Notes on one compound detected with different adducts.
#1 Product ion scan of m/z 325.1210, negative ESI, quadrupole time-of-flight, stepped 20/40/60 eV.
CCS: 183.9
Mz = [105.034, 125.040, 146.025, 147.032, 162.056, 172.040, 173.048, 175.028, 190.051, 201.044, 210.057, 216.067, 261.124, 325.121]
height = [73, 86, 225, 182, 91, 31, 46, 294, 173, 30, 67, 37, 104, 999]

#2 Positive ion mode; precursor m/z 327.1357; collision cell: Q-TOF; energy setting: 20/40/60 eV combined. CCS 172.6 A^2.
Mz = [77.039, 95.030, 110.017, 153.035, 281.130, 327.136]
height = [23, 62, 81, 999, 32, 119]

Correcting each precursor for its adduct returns 326.1283 from 325.1210 as [M-H]-, 326.1284 from 327.1357 as [M+H]+.
Q: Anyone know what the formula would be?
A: C15H19FN2O5
Q: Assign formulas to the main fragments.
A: from the [M-H]- precursor, 261.124 C14H17N2O3-; 190.051 C10H8NO3-; 175.028 C9H5NO3-; 162.056 C9H8NO2-; 146.025 C8H4NO2-
Q: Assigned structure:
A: COc1ccc(C(=O)N2CC(O)C(N(C)CC(=O)O)C2)c(F)c1
Q: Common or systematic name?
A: 2-{[(4R)-1-(2-fluoro-4-methoxybenzoyl)-4-hydroxypyrrolidin-3-yl](methyl)amino}acetic acid
